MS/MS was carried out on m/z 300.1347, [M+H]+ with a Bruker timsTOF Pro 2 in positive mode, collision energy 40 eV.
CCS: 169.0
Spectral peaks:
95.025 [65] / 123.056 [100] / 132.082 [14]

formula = C16H17N3O3
fragments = 132.082 C9H10N+; 123.056 C6H7N2O+; 95.025 C4H3N2O+
smiles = c1cccc2c1CCN(C(=O)c1cnn(CC)c1)C2C(=O)O
